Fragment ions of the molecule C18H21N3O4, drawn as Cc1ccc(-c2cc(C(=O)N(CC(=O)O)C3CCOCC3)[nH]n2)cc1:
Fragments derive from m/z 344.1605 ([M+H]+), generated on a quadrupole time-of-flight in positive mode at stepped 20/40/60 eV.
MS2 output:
103.0546	5
128.0623	3
129.0697	2
130.0654	19
157.0762	2	C10H9N2+
185.0712	100	C11H9N2O+
203.0818	5
214.0977	7	C12H12N3O+
242.0924	2	C13H12N3O2+
260.1032	25	C13H14N3O3+
272.1032	8	C14H14N3O3+
344.1609	3	C18H22N3O4+
Collision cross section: 276.6
